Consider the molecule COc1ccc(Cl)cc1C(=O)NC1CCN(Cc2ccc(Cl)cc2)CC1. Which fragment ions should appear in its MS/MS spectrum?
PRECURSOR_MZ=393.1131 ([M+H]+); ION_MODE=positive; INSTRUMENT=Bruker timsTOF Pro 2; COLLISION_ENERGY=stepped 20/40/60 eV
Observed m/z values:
strong (>30%): 125.0157 [C7H6Cl+] 393.1136 [C20H23Cl2N2O2+] 169.0057 [C8H6ClO2+]
medium (5-30%): 208.0891 [C12H15ClN+]
weak (<5%): 89.0387 [C7H5+] 110.9998 [C6H4Cl+] 125.9870 82.0652 [C5H8N+] 98.9996 [C5H4Cl+]
Ion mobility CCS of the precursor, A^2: 195.1
